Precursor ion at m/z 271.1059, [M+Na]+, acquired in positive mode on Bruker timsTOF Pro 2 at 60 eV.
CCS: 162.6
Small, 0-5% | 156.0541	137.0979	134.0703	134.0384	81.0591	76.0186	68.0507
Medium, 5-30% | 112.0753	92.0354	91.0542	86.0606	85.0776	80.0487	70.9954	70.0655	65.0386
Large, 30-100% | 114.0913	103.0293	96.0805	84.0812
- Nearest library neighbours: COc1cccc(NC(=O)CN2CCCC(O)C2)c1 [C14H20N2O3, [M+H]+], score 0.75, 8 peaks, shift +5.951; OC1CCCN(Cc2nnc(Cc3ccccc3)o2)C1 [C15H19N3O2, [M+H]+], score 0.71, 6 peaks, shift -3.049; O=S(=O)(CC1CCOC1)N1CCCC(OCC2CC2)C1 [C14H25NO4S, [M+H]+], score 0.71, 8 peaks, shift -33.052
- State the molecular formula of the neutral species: C13H16N2O3
- Assign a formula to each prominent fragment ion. 114.0913 C6H12NO+; 103.0293 C6H3N2+; 96.0805 C6H10N+; 86.0606 C4H8NO+; 84.0812 C5H10N+
- Marker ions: 84.0812 = tetrahydropyridinium (piperidine type)
- Translate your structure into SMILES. OC1CCCN(Cc2cc(-c3ccco3)on2)C1
